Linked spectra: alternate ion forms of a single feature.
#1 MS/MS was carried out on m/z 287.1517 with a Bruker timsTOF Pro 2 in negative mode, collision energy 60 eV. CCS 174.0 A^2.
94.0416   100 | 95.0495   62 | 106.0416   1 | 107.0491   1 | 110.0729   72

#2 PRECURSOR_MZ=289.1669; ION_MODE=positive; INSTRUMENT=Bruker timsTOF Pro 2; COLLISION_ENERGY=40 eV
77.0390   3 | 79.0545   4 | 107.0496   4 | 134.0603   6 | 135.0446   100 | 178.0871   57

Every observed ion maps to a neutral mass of 288.1590 from 287.1517 as [M-H]-; 288.1596 from 289.1669 as [M+H]+.
Q: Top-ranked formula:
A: C15H20N4O2
Q: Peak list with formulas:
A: from the [M-H]- precursor, 110.0729 C5H8N3-, 95.0495 C6H7O-, 94.0416 C4H4N3-
Q: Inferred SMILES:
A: Cc1cccc(C(=O)NCCn2cnnc2C(C)C)c1O
